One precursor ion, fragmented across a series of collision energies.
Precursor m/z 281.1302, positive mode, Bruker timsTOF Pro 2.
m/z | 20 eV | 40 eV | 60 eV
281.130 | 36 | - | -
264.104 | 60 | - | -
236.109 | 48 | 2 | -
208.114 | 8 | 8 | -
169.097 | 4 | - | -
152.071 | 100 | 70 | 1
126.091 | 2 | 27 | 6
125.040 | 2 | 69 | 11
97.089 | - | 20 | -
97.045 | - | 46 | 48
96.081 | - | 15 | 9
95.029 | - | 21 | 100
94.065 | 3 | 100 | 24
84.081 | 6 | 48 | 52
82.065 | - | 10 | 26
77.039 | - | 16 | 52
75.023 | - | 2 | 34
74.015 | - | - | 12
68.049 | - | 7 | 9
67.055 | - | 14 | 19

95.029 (C6H4F+) becomes the base peak at high energy, while 152.071 (C8H10NO2+) holds that role at low energy.
adduct	[M+H]+
fragments	264.104 C14H15FNO3+; 236.109 C13H15FNO2+; 152.071 C8H10NO2+; 126.091 C7H12NO+; 125.040 C7H6FO+; 97.089 C6H11N+; 97.045 C6H6F+; 96.081 C6H10N+
formula	C14H17FN2O3
smiles	NC(=O)C1CCCN(C(=O)COc2ccccc2F)C1
name	1-[2-(2-fluorophenoxy)acetyl]piperidine-3-carboxamide
